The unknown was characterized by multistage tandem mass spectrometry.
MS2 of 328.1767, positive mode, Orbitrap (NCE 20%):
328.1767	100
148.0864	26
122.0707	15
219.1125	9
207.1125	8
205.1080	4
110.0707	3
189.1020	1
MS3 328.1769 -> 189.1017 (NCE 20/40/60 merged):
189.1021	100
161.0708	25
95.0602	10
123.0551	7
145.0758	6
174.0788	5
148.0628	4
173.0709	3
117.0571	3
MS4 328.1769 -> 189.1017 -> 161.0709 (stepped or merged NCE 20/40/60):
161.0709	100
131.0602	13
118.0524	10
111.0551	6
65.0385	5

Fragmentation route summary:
C17H22N5O2+ -(C6H9N3O)-> C11H13N2O+ -(C2H4)-> C9H9N2O+
Adduct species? [M+H]+. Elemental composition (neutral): C17H21N5O2. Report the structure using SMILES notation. Cc1ccc(N2CC(N(C)C(=O)c3noc4c3CCCC4)C2)nn1.
